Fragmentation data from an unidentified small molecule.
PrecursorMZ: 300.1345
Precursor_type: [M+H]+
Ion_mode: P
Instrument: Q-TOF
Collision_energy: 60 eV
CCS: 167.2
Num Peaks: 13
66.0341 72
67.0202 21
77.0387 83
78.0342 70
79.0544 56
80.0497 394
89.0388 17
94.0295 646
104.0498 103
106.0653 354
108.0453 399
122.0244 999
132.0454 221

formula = C16H17N3O3
groups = amide, phenol, benzene ring, pyridine
smiles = CC(=O)N(C)Cc1ccccc1NC(=O)c1cccnc1O
